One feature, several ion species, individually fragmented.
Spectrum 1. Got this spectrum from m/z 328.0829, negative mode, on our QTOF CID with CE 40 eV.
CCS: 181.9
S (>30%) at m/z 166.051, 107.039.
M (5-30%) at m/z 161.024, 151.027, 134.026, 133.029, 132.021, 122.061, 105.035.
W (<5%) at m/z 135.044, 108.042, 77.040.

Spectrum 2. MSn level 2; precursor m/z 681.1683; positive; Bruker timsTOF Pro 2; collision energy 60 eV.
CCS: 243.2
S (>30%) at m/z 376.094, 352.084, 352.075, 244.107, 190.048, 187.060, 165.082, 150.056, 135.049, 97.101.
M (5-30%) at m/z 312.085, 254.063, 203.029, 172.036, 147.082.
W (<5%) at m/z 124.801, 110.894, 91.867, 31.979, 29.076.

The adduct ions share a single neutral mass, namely 329.0902 from 328.0829 as [M-H]-, 329.0895 from 681.1683 as [2M+Na]+.
- What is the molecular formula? C17H15NO6
- Which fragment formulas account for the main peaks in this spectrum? from the [M-H]- precursor, 166.051 C8H8NO3-, 134.026 C7H4NO2-, 132.021 C8H4O2-, 122.061 C7H8NO-, 107.039 C6H5NO-
- Which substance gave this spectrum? 2-[2-(1,3-dioxaindan-5-yl)acetamido]-5-methoxybenzoic acid
- Tentative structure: COc1ccc(NC(=O)Cc2ccc3c(c2)OCO3)c(C(=O)O)c1
